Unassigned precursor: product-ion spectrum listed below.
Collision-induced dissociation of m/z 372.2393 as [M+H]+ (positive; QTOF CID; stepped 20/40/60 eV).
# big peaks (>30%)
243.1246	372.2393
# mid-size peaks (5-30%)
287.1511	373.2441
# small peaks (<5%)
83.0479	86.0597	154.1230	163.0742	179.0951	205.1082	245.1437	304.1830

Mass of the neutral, [M+H]+ basis: 372.2393 - 1.0073 = 371.2320 Da
Accurate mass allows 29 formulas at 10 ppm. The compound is C20H29N5O2 (-0.3 ppm, 9 rings plus double bonds).
Fragment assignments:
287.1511 C15H19N4O2+, loss of C5H11N
205.1082 C10H13N4O+, loss of C10H17NO
86.0597 C4H8NO+, loss of C16H22N4O
Answer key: 1-[(5-cyclopropyl-1,2,4-oxadiazol-3-yl)methyl]-4-(1-ethyl-2,5-dimethyl-1H-pyrrole-3-carbonyl)-1,4-diazepane (C20H29N5O2); SMILES CCn1c(C)cc(C(=O)N2CCCN(Cc3noc(C4CC4)n3)CC2)c1C
